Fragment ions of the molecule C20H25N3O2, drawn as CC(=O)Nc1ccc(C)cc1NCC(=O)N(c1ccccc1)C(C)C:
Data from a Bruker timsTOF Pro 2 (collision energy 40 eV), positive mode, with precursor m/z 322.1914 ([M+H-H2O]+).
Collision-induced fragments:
# above 30% of base peak
106.0660 [C7H8N+],134.0608 [C8H8NO+],147.0924 [C9H11N2+],159.0925 [C10H11N2+],160.0997 [C10H12N2+],280.1447 [C17H18N3O+]
# 5-30%
134.0973 [C9H12N+],145.0769 [C9H9N2+],187.0874 [C11H11N2O+],322.1917 [C20H24N3O+]
# below 5%
79.0544 [C6H7+],91.0546 [C7H7+]
Collision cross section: 178.9
